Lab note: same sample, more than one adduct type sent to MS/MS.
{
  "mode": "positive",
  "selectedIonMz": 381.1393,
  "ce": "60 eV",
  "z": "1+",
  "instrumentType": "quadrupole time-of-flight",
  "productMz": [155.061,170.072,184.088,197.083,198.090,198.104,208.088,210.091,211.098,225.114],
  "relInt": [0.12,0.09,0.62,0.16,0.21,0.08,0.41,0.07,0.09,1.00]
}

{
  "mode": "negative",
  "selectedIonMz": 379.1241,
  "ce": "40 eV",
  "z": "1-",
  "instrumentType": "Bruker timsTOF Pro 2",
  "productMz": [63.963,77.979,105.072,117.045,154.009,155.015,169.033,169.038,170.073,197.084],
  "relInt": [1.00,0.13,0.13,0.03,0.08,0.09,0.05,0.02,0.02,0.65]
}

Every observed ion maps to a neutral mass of 380.1320 from 381.1393 as [M+H]+; 380.1314 from 379.1241 as [M-H]-.
Question: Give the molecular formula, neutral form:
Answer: C20H20N4O2S
Question: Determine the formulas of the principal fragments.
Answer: from the [M+H]+ precursor, 225.114 C13H13N4+; 211.098 C12H11N4+; 208.088 C13H10N3+; 197.083 C11H9N4+; 184.088 C11H10N3+
Question: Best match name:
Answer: 2-methyl-N-(2-phenylmethanesulfonylethyl)pyrazolo[1,5-a]quinazolin-5-amine
Question: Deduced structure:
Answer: Cc1cc2nc(NCCS(=O)(=O)Cc3ccccc3)c3ccccc3n2n1
